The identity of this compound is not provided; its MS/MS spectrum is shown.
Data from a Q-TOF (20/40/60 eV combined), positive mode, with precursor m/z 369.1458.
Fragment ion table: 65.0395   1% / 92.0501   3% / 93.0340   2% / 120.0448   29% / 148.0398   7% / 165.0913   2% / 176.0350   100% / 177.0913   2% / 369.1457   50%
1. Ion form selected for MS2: [M+H]+
2. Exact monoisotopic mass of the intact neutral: 368.1372
3. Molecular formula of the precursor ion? C20H21N2O5+
4. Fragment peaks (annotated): 176.0350 C9H6NO3+, 148.0398 C8H6NO2+, 120.0448 C7H6NO+
5. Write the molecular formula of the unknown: C20H20N2O5
6. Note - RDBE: 12
7. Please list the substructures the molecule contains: amide, methoxy, benzene ring
8. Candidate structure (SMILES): COc1cc2c(cc1OC)CN(C(=O)c1cccc3c1oc(=O)n3C)CC2
